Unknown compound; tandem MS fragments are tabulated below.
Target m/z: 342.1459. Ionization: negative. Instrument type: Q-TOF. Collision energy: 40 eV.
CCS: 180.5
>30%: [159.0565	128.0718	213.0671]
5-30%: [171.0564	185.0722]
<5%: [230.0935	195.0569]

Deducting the [M-H]- adduct from the precursor gives 342.1459 + 1.0073 = 343.1532 Da.
Of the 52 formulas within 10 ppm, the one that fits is C18H21N3O4 (-0.1 ppm, RDBE 10).
Sub-formulas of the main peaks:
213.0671 C12H9N2O2-, loss of C6H11NO2
185.0722 C11H9N2O-, loss of C7H11NO3
171.0564 C10H7N2O-, loss of C8H13NO3
159.0565 C9H7N2O-, loss of C9H13NO3
128.0718 C6H10NO2-, loss of C12H10N2O2
Putative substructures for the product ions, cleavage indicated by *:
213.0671 *C(=O)CCCc1nc2ccccc2c(=O)[nH]1
185.0722 *CCCc1nc2ccccc2c(=O)[nH]1
171.0564 *CCc1nc2ccccc2c(=O)[nH]1
159.0565 *Cc1nc2ccccc2c(=O)[nH]1
Conclusion: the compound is OC(=O)C1(NC(=O)CCCc2nc3ccccc3c(=O)[nH]2)CCCC1, formula C18H21N3O4.
